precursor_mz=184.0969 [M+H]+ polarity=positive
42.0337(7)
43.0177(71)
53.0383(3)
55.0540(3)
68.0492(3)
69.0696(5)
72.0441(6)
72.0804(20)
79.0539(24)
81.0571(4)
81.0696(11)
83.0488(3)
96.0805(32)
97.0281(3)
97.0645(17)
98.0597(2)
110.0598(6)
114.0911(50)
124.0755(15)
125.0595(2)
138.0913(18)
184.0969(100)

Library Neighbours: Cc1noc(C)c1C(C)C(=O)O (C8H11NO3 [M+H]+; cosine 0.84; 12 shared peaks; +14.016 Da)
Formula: C9H13NO3
Rdbe: 4
Smiles: O=C(O)C(CC)c1c(C)noc1C
Instrument: Orbitrap ID-X
Collision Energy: NCE 30
